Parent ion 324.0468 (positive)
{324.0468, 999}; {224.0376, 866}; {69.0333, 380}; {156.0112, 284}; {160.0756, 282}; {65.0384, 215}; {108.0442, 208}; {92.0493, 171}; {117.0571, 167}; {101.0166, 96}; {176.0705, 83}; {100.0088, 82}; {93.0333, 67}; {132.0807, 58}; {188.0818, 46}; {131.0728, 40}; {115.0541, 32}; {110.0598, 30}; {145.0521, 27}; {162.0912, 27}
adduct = [M+H]+
formula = C13H13N3O3S2
smiles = O=C(Nc1ccc(S(=O)(=O)Nc2nccs2)cc1)C1CC1
name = N-[4-(1,3-thiazol-2-ylsulfamoyl)phenyl]cyclopropanecarboxamide
instrument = Orbitrap ID-X
collision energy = NCE 20/30/60 merged
